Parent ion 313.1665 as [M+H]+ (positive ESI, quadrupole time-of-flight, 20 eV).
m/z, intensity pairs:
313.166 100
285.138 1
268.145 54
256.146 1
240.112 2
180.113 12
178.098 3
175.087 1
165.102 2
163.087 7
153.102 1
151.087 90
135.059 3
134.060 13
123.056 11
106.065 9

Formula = C17H20N4O2
Smiles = CCOc1ncnc2c1CN(C(C(N)=O)c1ccccc1)CC2
